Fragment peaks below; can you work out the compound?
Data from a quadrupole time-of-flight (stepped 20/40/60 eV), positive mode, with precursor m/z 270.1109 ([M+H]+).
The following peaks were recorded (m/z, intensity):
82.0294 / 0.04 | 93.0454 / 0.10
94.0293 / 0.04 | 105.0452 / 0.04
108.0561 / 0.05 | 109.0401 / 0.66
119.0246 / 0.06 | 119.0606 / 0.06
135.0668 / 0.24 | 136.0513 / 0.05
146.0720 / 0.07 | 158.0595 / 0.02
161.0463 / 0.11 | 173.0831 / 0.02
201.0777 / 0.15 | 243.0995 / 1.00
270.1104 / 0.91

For [M+H]+ the neutral molecule weighs 270.1109 - 1.0073 = 269.1036.
Candidates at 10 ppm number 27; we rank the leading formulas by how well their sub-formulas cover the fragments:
C12H11N7O +4.1 ppm, 94%
C10H16N5O2P -2.0 ppm, 58%
C9H12FN7O2 -0.1 ppm, 57%
C9H15N7OS -8.4 ppm, 52%
C11H16ClN5O -2.7 ppm, 46%
Final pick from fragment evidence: C12H11N7O, at +4.1 ppm, RDBE 11.
Fragment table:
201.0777 C10H9N4O+, loss of C2H3N3
119.0246 C6H3N2O+, loss of C6H9N5
109.0401 C5H5N2O+, loss of C7H7N5
108.0561 C5H6N3+, loss of C7H6N4O
93.0454 C5H5N2+, loss of C7H7N5O
Rough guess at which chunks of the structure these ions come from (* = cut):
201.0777 *c1ccc(NC(=O)c2cnn(C)c2)cn1
119.0246 *C(=O)Nc1ccc(*)nc1
109.0401 *C(=O)c1cnn(C)c1
93.0454 *Nc1ccc(*)nc1
The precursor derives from 1-methyl-N-[6-(1H-1,2,4-triazol-1-yl)pyridin-3-yl]-1H-pyrazole-4-carboxamide (C12H11N7O), SMILES Cn1cc(C(=O)Nc2ccc(-n3cncn3)nc2)cn1.
